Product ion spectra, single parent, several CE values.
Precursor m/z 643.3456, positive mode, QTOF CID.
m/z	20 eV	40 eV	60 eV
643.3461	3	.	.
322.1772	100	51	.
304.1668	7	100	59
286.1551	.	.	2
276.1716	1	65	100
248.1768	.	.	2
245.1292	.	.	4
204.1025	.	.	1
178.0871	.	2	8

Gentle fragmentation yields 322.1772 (C16H24N3O4+) as the main ion, while stronger fragmentation makes 276.1716 (C15H22N3O2+) the main ion.
ADDUCT: [2M+H]+
FRAGMENTS: 322.1772 C16H24N3O4+, 304.1668 C16H22N3O3+, 276.1716 C15H22N3O2+
FORMULA: C16H23N3O4
SMILES: CC(C)Cc1cc(C(=O)N2CCN(C)C(=O)C2CO)cc(O)n1
